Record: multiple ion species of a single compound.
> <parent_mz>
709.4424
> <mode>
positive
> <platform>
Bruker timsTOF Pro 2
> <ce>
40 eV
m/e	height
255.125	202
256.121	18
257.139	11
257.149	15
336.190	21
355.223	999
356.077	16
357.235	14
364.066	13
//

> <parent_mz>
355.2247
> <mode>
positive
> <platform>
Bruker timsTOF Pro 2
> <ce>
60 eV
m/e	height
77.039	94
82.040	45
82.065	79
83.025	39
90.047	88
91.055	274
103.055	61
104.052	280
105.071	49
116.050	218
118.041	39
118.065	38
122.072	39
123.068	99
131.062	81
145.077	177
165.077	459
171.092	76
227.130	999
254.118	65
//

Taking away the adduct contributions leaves 354.2176 from 709.4424 as [2M+H]+, 354.2174 from 355.2247 as [M+H]+.
MolecularFormula: C19H26N6O
Write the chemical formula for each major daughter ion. from the [2M+H]+ precursor, 355.223 C19H27N6O+; 255.125 C14H15N4O+
Candidate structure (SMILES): CN1CCN(Cc2ccc(C(=O)Nc3nnc(C4CC4)n3C)cc2)CC1
